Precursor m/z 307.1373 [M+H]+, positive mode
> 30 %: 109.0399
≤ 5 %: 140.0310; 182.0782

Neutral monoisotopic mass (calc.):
306.1292
Possible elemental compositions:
C15H16F2N4O (+2.6 ppm), C15H19FN4S (-4.6 ppm), C11H22ClF3N2O2 (-7.1 ppm); 33 CHNOPSFCl formulas within 10 ppm
Composition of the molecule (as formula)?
C15H16F2N4O
IHD?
9
Assigned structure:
c1(F)cccc(F)c1N1CCC(NC(=O)c2cnn(C)c2)C1
MS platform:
Bruker timsTOF Pro 2
CE:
40 eV
Collision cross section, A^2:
166.8
